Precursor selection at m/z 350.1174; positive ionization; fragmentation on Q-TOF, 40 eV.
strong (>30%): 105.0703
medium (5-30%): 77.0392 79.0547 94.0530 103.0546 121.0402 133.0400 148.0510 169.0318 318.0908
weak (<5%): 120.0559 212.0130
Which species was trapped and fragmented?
[M+H]+
Uncharged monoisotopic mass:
349.1096
Major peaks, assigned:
318.0908 C15H16N3O3S+; 169.0318 C8H9O2S+; 133.0400 C7H5N2O+; 121.0402 C6H5N2O+; 105.0703 C8H9+
Marker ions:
77.0392 = phenyl
Formula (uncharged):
C16H19N3O4S
Detected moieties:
ester; methoxy; sulfonamide; benzene ring; pyrazole
Structure, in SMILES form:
COC(=O)c1cc(C2CN(S(=O)(=O)c3ccc(C)cc3C)C2)n[nH]1
Name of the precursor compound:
methyl 3-[1-(2,4-dimethylbenzenesulfonyl)azetidin-3-yl]-1H-pyrazole-5-carboxylate
